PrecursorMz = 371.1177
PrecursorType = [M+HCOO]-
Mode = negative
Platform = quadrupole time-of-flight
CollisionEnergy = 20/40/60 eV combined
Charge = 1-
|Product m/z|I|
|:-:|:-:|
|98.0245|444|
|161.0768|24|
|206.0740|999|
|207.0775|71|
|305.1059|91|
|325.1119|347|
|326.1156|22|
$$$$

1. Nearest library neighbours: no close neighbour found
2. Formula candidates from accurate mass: C16H20ClFN2O2 (-0.7 ppm), C8H17F2N8O2P (+4.5 ppm), C20H14N4O (+8.4 ppm); 54 CHNOPSFCl formulas within 10 ppm
3. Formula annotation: C16H20ClFN2O2
4. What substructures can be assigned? amide; benzene ring; aryl fluoride; aryl chloride
5. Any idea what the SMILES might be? CC(=O)NCC(=O)NCC1(c2cccc(Cl)c2F)CCCC1
6. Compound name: N-{[1-(3-chloro-2-fluorophenyl)cyclopentyl]methyl}-2-acetamidoacetamide
